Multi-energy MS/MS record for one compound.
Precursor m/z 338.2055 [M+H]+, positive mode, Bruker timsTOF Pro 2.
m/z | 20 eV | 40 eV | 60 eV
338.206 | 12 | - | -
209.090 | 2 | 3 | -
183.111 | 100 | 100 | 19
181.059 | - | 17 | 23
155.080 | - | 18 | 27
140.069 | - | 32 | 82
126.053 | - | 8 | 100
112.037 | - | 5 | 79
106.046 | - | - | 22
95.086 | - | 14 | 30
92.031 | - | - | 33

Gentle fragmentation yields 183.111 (C7H14F3N2+) as the main ion, while stronger fragmentation makes 126.053 (C4H7F3N+) the main ion.
Q: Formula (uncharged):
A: C15H26F3N3O2
Q: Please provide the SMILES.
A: O=C(NC1CCCC1CCO)N1CCCN(CC(F)(F)F)CC1
